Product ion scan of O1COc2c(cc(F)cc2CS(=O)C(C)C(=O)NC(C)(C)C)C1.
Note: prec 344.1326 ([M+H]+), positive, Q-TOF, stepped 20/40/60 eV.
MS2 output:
137.0405 (100, C8H6FO+), 109.0455 (58, C7H6F+), 167.0511 (36, C9H8FO2+), 314.1224 (16, C15H21FNO3S+), 83.0294 (12, C5H4F+), 258.0600 (6, C11H13FNO3S+), 169.0124 (6, C8H6FOS+), 344.1324 (3, C16H23FNO4S+), 128.1077 (2, C7H14NO+)
Ion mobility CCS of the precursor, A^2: 171.4
